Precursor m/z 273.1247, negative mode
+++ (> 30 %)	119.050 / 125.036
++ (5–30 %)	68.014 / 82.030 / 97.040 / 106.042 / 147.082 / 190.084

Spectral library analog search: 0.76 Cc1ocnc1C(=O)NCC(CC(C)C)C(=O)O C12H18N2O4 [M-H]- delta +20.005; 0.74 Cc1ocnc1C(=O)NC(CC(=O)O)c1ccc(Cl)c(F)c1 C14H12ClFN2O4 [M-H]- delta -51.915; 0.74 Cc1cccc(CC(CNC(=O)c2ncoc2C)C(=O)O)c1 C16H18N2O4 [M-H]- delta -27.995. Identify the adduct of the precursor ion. [M-H]-. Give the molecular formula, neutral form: C15H18N2O3. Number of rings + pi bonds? 8. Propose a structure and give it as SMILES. C(=O)(Cc1ccon1)NC(C)CCc1ccc(O)cc1. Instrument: Bruker timsTOF Pro 2. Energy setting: 40 eV. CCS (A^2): 168.5.
